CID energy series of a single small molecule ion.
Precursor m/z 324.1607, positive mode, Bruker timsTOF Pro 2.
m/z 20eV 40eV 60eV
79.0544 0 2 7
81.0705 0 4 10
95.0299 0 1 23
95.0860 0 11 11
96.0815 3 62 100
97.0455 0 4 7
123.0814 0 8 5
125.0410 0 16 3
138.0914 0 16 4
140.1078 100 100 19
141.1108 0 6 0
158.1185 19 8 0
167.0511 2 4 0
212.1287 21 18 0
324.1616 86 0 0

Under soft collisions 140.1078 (C8H14NO+) leads; under hard collisions 96.0815 (C6H10N+) leads.
Q: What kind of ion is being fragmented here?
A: [M+H]+
Q: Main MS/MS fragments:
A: 158.1185 C8H16NO2+, 140.1078 C8H14NO+, 138.0914 C8H12NO+, 125.0410 C7H6FO+, 96.0815 C6H10N+, 95.0860 C7H11+, 95.0299 C6H4F+
Q: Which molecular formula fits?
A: C17H22FNO4
Q: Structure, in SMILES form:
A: O=C(O)CCC1CCCN(C(=O)CCOc2ccc(F)cc2)C1
Q: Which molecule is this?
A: 3-{1-[3-(4-fluorophenoxy)propanoyl]piperidin-3-yl}propanoic acid
